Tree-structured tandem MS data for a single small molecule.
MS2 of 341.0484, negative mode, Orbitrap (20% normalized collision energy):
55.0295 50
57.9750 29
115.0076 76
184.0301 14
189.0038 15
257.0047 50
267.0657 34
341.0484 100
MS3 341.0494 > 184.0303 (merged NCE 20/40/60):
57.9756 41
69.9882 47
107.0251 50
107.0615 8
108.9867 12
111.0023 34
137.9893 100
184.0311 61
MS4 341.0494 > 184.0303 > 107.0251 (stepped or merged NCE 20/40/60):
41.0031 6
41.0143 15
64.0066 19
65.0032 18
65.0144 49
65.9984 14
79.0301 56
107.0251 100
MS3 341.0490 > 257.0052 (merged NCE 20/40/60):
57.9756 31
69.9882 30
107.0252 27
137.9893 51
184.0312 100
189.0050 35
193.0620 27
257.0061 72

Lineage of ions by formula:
C11H13N6O3S2- -(C2H4N4)-> C9H9N2O3S2-
Adduct: [M-H]-
Formula: C11H14N6O3S2
Smiles: CCOC(=O)c1sc(NC(=O)CSc2nnnn2C)nc1C
